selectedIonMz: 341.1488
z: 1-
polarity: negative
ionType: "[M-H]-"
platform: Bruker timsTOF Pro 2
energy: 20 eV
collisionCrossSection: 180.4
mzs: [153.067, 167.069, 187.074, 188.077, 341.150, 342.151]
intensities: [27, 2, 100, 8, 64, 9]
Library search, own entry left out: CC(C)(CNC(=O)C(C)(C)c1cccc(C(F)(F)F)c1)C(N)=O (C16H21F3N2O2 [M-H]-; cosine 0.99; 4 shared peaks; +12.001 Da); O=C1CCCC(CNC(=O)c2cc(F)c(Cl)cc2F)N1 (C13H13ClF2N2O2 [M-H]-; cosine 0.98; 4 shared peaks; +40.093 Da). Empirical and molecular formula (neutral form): C17H21F3N2O2. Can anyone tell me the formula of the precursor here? C17H20F3N2O2-. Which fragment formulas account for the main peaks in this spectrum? 187.074 C10H10F3-; 153.067 C7H9N2O2-. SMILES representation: CC(C)(C(=O)NCCNC(=O)C1CC1)c1cccc(C(F)(F)F)c1.
